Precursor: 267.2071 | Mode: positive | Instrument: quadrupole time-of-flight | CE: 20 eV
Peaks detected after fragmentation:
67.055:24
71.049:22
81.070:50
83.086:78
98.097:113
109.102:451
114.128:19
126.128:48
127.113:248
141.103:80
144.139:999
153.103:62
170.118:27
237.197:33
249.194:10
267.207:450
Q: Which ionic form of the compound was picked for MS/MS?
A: [M+H]+
Q: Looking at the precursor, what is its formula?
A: C15H27N2O2+
Q: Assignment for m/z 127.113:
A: C8H15O+
Q: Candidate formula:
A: C15H26N2O2
Q: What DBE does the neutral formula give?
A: 4
Q: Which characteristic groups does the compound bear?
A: urea
Q: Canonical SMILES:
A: C1C=CCC(NC(=O)NCC2CCOC2C(C)C)C1
